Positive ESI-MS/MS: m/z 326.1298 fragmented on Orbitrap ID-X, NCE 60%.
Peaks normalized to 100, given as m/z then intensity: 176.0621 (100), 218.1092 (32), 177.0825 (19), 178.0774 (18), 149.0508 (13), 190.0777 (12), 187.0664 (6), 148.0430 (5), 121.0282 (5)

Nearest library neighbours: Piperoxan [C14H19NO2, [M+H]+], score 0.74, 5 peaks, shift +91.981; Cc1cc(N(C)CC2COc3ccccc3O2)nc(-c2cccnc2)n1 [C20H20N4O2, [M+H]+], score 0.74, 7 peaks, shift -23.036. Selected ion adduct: [M+H]+. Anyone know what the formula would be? C18H16FN3O2. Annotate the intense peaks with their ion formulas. 218.1092 C12H13FN3+, 178.0774 C9H9FN3+, 176.0621 C9H7FN3+. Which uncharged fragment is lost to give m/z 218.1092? C6H4O2. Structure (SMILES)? c1cccc2c1OCC(CN(C)c1ncnc3ccc(F)cc13)O2.
